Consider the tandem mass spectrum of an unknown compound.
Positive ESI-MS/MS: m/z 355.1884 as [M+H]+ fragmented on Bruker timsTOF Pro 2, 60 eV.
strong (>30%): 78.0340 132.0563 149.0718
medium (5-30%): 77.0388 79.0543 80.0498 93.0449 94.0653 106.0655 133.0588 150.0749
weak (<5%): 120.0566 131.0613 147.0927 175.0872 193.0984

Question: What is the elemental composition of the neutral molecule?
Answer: C18H22N6O2
Question: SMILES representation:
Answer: CN(Cc1nnc2ccccn12)C(=O)c1c2c(nn1C)C(C)OC(C)C2
